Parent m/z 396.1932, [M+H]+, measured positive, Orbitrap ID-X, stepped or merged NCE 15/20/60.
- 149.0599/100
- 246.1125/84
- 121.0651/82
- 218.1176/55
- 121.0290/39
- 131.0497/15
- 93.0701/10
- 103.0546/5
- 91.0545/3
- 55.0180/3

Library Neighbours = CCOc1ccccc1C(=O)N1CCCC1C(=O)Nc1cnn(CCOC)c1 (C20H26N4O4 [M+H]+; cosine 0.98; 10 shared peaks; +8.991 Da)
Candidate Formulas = C16H27F2N3O6 (-2.2 ppm), C22H31ClFNS (+2.4 ppm), C22H25N3O4 (+3.6 ppm); 40 CHNOPSFCl formulas within 5 ppm
Formula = C22H25N3O4
Smiles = O=C(Nc1cccc(C(=O)NC)c1)C1CCCN1C(=O)c1ccccc1OCC
